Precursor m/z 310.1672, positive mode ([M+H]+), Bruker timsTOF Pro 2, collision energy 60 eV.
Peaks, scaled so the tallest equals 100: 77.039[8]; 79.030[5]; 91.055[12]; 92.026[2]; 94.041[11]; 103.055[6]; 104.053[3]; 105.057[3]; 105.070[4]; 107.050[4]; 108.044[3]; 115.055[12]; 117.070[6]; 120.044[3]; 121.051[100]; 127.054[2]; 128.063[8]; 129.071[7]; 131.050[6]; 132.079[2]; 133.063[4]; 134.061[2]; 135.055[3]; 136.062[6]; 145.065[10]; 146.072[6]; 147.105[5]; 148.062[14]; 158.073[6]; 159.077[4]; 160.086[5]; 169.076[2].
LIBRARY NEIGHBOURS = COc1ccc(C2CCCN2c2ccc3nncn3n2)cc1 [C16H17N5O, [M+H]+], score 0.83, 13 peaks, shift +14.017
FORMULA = C17H19N5O
FRAGMENTS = 148.062 C6H6N5+, 121.051 C5H5N4+, 91.055 C7H7+
SMILES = COc1cccc(C2CC(C)CN2c2ccc3nncn3n2)c1
